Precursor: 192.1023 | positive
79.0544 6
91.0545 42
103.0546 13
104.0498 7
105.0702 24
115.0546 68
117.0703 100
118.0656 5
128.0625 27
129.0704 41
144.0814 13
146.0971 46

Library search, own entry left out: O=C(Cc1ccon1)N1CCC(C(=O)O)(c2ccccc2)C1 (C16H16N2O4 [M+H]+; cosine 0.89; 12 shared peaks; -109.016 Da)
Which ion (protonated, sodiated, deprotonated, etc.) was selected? [M+H]+
Neutral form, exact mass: 191.0946
Which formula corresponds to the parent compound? C11H13NO2
Characteristic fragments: 91.0545 = benzyl/tropylium
Predicted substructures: carboxylic acid; secondary amine; benzene ring; pyrrolidine
In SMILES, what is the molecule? O=C(O)C1NCCC1c1ccccc1
MS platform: Orbitrap ID-X
Which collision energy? NCE 60
